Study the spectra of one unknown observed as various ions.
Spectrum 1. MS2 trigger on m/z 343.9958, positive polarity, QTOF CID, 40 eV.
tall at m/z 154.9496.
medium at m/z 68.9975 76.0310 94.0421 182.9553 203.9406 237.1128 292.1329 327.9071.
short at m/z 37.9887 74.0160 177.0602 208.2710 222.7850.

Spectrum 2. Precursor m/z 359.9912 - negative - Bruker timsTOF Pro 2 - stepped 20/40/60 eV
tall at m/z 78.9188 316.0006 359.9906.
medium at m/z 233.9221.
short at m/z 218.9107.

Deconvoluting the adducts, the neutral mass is 360.9991 from 343.9958 as [M+H-H2O]+; 360.9985 from 359.9912 as [M-H]-.
1. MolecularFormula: C13H16BrNO4S
2. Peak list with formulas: from the [M+H-H2O]+ precursor, 154.9496 C6H4Br+, 94.0421 C6H6O+, 76.0310 C6H4+
3. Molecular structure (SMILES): O=C(O)CCC1CCCN1S(=O)(=O)c1ccccc1Br
